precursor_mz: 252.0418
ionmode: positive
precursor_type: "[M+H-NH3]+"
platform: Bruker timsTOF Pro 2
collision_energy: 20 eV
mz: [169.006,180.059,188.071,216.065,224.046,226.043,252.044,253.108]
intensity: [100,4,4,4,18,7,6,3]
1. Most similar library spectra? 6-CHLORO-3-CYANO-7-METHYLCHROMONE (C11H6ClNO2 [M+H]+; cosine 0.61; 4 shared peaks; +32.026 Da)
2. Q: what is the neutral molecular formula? C12H13ClN2O3
3. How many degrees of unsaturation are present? 7
4. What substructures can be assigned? amide; phenol; benzene ring; aryl chloride
5. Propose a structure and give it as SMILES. Cc1cc(O)c(Cl)cc1C(=O)NC1(C(N)=O)CC1
